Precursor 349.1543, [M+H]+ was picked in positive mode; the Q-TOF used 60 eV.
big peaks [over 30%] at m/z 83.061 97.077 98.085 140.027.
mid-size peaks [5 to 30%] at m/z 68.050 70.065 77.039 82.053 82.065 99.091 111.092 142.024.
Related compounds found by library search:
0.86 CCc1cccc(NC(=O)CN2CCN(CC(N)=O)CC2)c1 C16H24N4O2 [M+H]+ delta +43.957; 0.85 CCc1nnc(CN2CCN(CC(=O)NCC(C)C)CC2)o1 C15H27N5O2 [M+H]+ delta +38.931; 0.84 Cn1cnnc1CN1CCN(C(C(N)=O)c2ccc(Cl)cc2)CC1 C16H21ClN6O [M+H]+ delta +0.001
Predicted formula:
C16H21ClN6O
Write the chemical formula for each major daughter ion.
98.085 C5H10N2+, 97.077 C5H9N2+, 83.061 C4H7N2+
State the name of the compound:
N-(2-chlorophenyl)-2-{4-[(1-methyl-1H-1,2,3-triazol-5-yl)methyl]piperazin-1-yl}acetamide
Give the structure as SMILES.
Cn1nncc1CN1CCN(CC(=O)Nc2ccccc2Cl)CC1
